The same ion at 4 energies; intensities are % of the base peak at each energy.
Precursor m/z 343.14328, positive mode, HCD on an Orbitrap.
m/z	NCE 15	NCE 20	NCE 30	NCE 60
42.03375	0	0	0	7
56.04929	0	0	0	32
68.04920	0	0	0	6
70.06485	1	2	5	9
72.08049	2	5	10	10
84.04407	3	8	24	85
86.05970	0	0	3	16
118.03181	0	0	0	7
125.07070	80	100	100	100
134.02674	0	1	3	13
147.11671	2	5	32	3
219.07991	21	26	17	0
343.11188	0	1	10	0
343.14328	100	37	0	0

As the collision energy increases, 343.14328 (C14H23N4O4S+) gives way to 125.07070 (C6H9N2O+) as the dominant ion.
Which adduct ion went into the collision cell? [M+H]+
Annotate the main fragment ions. 219.07991 C8H15N2O3S+; 134.02674 C4H8NO2S+; 125.07070 C6H9N2O+; 86.05970 C4H8NO+; 84.04407 C4H6NO+; 72.08049 C4H10N+; 56.04929 C3H6N+
Write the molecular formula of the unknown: C14H22N4O4S
In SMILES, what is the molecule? Cc1cc(OC2CCN(S(=O)(=O)N3CCOCC3)C2)nc(C)n1
